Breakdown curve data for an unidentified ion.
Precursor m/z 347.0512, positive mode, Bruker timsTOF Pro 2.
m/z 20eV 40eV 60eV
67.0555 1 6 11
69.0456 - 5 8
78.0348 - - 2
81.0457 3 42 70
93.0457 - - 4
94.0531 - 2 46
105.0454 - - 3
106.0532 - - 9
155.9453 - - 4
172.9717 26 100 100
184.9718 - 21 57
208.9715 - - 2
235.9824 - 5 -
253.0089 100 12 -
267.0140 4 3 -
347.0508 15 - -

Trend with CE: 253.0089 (C9H10BrN4+) dominant early, 172.9717 (C5H6BrN2+) dominant late.
Adduct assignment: [M+H]+. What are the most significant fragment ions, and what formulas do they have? 253.0089 C9H10BrN4+, 184.9718 C6H6BrN2+, 172.9717 C5H6BrN2+, 81.0457 C4H5N2+, 67.0555 C5H7+. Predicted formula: C15H15BrN4O. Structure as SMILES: O=C(C1CC=CC1)N(Cc1ncc[nH]1)c1cncc(Br)c1. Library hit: N-(5-bromopyridin-3-yl)-N-[(1H-imidazol-2-yl)methyl]cyclopent-3-ene-1-carboxamide.
